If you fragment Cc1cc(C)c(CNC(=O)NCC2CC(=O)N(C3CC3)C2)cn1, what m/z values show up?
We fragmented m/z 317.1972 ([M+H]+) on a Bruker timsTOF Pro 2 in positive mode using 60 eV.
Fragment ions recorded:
(120.0812,100%) | (77.0391,25%) | (91.0547,19%) | (93.0703,17%) | (163.0869,16%) | (105.0575,5%)
(92.0500,4%) | (80.0498,4%)
Ion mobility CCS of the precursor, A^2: 171.7
